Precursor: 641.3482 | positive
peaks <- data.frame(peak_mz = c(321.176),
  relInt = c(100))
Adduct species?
[2M+H]+
Molecular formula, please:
C18H22F2N2O
Identify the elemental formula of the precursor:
C36H45F4N4O2+
Instrument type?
Bruker timsTOF Pro 2
Which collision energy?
20 eV
CCS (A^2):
251.3
